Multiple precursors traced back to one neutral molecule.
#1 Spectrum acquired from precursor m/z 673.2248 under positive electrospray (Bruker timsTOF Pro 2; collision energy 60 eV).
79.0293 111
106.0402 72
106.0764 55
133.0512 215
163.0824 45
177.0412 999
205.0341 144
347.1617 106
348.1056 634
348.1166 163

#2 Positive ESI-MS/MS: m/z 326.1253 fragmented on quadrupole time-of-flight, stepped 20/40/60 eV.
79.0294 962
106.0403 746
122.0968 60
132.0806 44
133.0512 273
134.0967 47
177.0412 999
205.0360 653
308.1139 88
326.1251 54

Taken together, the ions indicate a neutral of 325.1178 from 673.2248 as [2M+Na]+; 325.1180 from 326.1253 as [M+H]+.
Q: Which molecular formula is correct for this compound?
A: C16H15N5O3
Q: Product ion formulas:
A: from the [2M+Na]+ precursor, 177.0412 C7H5N4O2+; 133.0512 C6H5N4+; 79.0293 C4H3N2+
Q: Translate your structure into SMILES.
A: o1nc(-c2ncccn2)n(CC(=O)Nc2cccc(C)c2C)c1=O
